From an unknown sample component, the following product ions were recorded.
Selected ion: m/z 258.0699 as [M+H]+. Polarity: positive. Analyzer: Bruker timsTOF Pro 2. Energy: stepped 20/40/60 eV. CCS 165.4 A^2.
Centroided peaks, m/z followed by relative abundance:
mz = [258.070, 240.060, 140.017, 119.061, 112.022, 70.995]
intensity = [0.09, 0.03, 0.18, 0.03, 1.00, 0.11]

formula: C13H11N3OS
smiles: Cc1nc(CC(=O)Nc2ccc(C#N)cc2)cs1
